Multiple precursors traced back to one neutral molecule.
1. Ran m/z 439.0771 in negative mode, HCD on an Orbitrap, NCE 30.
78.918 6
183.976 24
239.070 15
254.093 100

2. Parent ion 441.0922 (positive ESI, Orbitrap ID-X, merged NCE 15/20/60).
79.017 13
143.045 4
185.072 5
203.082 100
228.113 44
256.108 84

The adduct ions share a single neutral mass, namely 440.0844 from 439.0771 as [M-H]-, 440.0849 from 441.0922 as [M+H]+.
formula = C21H21BrN4O2
fragments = from the [M+H]+ precursor, 256.108 C14H14N3O2+, 228.113 C13H14N3O+, 203.082 C11H11N2O2+, 185.072 C11H9N2O+
name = 2-[1-(3-benzyl-1H-pyrazol-5-yl)-N-methylformamido]-N-(4-bromo-2-methylphenyl)acetamide
smiles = Cc1cc(Br)ccc1NC(=O)CN(C)C(=O)c1cc(Cc2ccccc2)[nH]n1
